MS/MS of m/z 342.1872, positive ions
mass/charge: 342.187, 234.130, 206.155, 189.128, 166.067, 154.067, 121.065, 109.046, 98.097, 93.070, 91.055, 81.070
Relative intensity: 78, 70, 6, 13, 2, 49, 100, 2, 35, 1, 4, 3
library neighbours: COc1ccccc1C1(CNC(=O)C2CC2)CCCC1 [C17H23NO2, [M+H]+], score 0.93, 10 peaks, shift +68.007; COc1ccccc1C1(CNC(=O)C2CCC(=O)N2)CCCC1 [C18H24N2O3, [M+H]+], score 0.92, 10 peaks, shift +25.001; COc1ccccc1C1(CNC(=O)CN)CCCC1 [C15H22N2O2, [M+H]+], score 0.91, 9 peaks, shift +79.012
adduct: [M+H]+
candidate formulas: C21H24FNO2 (+2.4 ppm), C13H28FN3O4S (+4.3 ppm), C11H28N5O5P (-8.4 ppm); 34 CHNOPSFCl formulas within 10 ppm
formula: C21H24FNO2
fragments: 234.130 C14H17FNO+, 154.067 C8H9FNO+, 98.097 C6H12N+
diagnostic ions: 109.046 = fluorobenzyl; 91.055 = benzyl/tropylium
smiles: COc1ccccc1C1(CNC(=O)Cc2ccc(F)cc2)CCCC1
instrument: Bruker timsTOF Pro 2
collision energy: 20 eV
ccs: 178.0
